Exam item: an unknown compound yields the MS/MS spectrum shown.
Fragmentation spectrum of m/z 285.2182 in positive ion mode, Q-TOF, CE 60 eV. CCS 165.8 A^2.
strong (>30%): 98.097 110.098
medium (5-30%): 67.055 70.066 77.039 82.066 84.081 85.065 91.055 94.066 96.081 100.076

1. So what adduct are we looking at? [M+H]+
2. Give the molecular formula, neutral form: C15H28N2O3
3. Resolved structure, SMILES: CN1C2(CCC2)COCC1(CO)CNCC1(O)CCC1
